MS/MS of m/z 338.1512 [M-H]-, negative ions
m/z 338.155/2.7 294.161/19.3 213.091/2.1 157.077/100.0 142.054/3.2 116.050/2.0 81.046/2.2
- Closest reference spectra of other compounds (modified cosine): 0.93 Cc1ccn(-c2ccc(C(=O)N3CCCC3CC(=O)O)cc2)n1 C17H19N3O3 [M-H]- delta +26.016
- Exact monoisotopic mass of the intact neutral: 339.1583
- Possible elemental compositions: C19H21N3O3 (+0.5 ppm), C17H23F2N3S (+1.2 ppm), C16H31Cl2NS (+9.0 ppm); 45 CHNOPSFCl formulas within 10 ppm
- What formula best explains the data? C19H21N3O3
- Annotate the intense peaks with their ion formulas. 294.161 C18H20N3O-; 157.077 C10H9N2-; 142.054 C9H6N2-
- Enter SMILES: Cc1ccn(-c2ccc(C(=O)N3CC4CCC3C(C(=O)O)C4)cc2)n1
- Instrument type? Bruker timsTOF Pro 2
- Energy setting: 40 eV
- Collision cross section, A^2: 195.3
